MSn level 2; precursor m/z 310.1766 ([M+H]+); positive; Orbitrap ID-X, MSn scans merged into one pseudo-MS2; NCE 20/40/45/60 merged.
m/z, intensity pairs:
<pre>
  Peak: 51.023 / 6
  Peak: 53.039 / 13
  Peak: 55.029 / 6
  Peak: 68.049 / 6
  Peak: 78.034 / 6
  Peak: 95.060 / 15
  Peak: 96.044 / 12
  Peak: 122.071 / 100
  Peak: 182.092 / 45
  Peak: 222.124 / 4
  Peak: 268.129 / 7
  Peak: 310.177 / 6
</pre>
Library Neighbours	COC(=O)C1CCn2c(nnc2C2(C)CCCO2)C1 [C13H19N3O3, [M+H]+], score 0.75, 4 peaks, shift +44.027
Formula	C15H23N3O4
Precursor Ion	C15H24N3O4+
Fragments	268.129 C12H18N3O4+; 222.124 C11H16N3O2+; 182.092 C8H12N3O2+; 122.071 C6H8N3+; 53.039 C4H5+; 51.023 C4H3+
Rdbe	6
Groups	ester; methoxy
Smiles	COC(=O)C1CCn2c(nnc2C2(OC(C)C)CCOC2)C1
